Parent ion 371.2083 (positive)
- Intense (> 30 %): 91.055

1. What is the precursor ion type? [M+H]+
2. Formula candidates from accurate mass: C20H26N4O3 (+1.4 ppm), C17H33ClF2N2S (-2.9 ppm), C20H26F4N2 (-5.9 ppm), C16H30N6S2 (+10.0 ppm); 57 CHNOPSFCl formulas within 10 ppm
3. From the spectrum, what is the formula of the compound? C20H26N4O3
4. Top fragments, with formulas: 91.055 C7H7+
5. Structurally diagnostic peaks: 91.055 = benzyl/tropylium
6. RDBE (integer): 10
7. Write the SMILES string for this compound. CC1CN(C(=O)Nc2cnn(Cc3ccccc3)c2)CC2(CCOC2C)O1
8. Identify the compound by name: N-(1-benzyl-1H-pyrazol-4-yl)-1,7-dimethyl-2,6-dioxa-9-azaspiro[4.5]decane-9-carboxamide
9. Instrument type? Bruker timsTOF Pro 2
10. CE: 60 eV
11. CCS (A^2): 199.7
